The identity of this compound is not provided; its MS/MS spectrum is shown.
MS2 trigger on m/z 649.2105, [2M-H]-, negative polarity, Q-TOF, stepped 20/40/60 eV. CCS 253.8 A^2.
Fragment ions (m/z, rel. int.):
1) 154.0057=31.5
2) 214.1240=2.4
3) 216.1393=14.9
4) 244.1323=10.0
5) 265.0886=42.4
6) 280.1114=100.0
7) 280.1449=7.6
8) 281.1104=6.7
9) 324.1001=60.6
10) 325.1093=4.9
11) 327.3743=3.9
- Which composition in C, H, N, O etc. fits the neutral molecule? C16H20ClNO4
- Structure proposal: COc1ccc(C(NC(=O)CC2CCCC2)C(=O)O)cc1Cl
